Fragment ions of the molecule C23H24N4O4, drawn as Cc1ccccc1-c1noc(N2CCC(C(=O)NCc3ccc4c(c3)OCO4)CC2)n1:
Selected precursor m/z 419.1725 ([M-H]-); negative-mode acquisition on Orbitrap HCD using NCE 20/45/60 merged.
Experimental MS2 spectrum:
41.9980, 13.1 <CNO->
131.0609, 11.0 <C8H7N2->
174.0664, 100.0 <C9H8N3O->
419.1722, 52.1 <C23H23N4O4->
